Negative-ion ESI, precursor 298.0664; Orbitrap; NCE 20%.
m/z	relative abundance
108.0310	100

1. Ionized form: [M-H]-
2. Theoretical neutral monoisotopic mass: 299.0742
3. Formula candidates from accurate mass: C11H16ClF2NO4 (+0.3 ppm), C10H8F3N7O (-1.9 ppm), C15H13N3O2S (+2.8 ppm), C20H10FNO (-3.2 ppm); 24 CHNOPSFCl formulas within 5 ppm
4. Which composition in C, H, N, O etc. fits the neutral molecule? C10H8F3N7O
5. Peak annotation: 108.0310 C3H2N5-
6. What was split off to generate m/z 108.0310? C7H5F3N2O
7. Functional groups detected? pyrazole, trifluoromethyl
8. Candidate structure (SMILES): FC(F)(F)Cn1ccc(Cc2nc(-c3ncn[nH]3)no2)n1
